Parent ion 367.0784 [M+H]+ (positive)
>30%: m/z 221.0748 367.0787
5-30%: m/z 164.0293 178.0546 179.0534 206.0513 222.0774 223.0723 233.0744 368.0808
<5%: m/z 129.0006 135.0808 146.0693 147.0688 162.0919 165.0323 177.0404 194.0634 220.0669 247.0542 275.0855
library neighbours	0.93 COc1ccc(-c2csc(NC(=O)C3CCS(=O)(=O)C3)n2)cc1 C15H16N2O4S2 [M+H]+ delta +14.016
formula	C16H18N2O4S2
groups	amide; sulfone; methoxy; benzene ring; thiazole
smiles	COc1ccc(-c2nc(NC(=O)C3CCS(=O)(=O)C3)sc2C)cc1
instrument	Bruker timsTOF Pro 2
collision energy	stepped 20/40/60 eV
ccs	187.9
